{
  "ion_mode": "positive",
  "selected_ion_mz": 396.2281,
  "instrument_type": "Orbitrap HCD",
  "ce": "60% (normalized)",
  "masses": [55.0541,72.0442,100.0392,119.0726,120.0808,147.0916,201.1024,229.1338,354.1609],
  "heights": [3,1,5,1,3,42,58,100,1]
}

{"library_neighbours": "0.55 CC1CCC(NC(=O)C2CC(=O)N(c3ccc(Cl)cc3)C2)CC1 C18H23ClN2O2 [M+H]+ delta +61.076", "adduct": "[M+H]+", "neutral_mass": "395.2209", "formula": "C23H29N3O3", "precursor_ion": "C23H30N3O3+", "groups": "amide, lactam, benzene ring", "smiles": "O=C(NC1CCCC1)C1CC(=O)N(c2ccc3c(c2)CCN3C(=O)C2CCC2)C1"}
